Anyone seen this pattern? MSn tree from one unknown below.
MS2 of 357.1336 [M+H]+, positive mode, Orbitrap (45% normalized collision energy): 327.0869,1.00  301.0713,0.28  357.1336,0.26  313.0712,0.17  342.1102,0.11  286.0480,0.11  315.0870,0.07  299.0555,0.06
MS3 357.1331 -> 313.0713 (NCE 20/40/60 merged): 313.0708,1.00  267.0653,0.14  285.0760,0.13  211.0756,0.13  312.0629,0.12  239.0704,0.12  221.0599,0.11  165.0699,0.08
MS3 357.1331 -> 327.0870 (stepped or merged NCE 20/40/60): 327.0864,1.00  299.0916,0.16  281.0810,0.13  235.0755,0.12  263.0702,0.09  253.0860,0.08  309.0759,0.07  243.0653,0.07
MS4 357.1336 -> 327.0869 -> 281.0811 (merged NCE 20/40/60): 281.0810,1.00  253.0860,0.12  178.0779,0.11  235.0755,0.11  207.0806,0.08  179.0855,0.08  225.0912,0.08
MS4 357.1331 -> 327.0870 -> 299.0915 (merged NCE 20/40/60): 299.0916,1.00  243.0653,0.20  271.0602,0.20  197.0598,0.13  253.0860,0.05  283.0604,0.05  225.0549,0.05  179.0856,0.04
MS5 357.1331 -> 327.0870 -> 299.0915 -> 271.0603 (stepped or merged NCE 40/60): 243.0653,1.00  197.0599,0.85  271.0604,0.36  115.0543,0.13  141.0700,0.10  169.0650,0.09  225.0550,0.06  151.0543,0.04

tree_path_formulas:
C20H21O6+ -(C3H8)-> C17H13O6+
C20H21O6+ -(C2H6)-> C18H15O6+ -(CH2O2)-> C17H13O4+
C20H21O6+ -(C2H6)-> C18H15O6+ -(CO)-> C17H15O5+ -(C2H4)-> C15H11O5+
1. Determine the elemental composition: C20H20O6
2. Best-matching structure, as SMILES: COC1=C(O)c2c(O)c3c(c4c(C)cc(O)c(c24)C1=O)OC(C)C3(C)C
3. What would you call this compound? (+/-)-Deoxyherqueinone
